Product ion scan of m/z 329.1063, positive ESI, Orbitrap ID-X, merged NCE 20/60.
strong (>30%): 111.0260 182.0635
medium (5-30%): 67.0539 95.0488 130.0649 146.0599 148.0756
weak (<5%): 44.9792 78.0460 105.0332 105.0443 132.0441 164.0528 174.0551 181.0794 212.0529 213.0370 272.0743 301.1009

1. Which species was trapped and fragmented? [M+H]+
2. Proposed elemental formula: C16H16N4O2S
3. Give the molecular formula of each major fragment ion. 182.0635 C9H12NOS+; 111.0260 C6H7S+
4. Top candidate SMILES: O=C(CCn1nnc2ccccc2c1=O)NCCc1cccs1
